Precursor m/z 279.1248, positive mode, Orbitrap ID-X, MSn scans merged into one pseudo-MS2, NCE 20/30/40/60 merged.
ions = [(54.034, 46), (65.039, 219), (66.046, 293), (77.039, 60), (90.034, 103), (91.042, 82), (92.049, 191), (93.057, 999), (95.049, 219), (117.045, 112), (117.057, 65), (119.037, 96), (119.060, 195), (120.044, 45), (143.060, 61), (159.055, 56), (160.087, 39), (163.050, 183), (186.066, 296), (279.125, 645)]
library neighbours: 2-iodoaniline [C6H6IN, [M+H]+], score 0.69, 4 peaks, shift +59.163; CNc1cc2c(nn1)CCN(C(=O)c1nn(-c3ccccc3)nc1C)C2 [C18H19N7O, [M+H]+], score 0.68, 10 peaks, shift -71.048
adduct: [M+H]+
formula: C16H14N4O
fragments: 186.066 C10H8N3O+; 119.060 C7H7N2+; 119.037 C7H5NO+; 117.045 C7H5N2+; 93.057 C6H7N+; 92.049 C6H6N+; 91.042 C6H5N+; 90.034 C6H4N+
diagnostic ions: 77.039 = phenyl
class: Carboxylic acids and derivatives / Amino acids, peptides, and analogues
groups: lactam, benzene ring
smiles: CC1=NN(c2ccccc2)C(=O)C1N=Nc1ccccc1
